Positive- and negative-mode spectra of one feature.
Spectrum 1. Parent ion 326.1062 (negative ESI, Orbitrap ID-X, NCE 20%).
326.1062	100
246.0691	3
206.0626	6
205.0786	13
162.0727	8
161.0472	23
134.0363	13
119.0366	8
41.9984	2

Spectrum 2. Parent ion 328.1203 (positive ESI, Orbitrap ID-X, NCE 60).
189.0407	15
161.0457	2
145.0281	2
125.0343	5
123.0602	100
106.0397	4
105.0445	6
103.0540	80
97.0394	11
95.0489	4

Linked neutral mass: 327.1135 from 326.1062 as [M-H]-, 327.1130 from 328.1203 as [M+H]+
{"formula": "C16H14FN5O2", "fragments": "from the [M+H]+ precursor, 189.0407 C8H5N4O2+, 123.0602 C8H8F+, 106.0397 C5H4N3+, 103.0540 C8H7+", "smiles": "CC(NC(=O)Cc1nnc(-c2cnccn2)o1)c1ccc(F)cc1", "name": "N-[1-(4-FLUOROPHENYL)ETHYL]-2-[5-(PYRAZIN-2-YL)-1,3,4-OXADIAZOL-2-YL]ACETAMIDE"}
